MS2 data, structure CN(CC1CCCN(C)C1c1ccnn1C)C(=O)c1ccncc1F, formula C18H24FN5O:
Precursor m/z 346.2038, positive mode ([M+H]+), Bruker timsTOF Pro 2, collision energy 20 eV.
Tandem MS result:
strong (>30%): 346.205 [C18H25FN5O+] 315.162 [C17H20FN4O+] 192.150 [C11H18N3+]
medium (5-30%): 110.097 [C7H12N+] 264.151 [C14H19FN3O+]
weak (<5%): 167.062 [C8H8FN2O+] 161.109 250.136 [C13H17FN3O+] 287.168 [C16H20FN4+] 328.193 [C18H23FN5+] 135.092 124.020 [C6H3FNO+]
CCS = 182.7
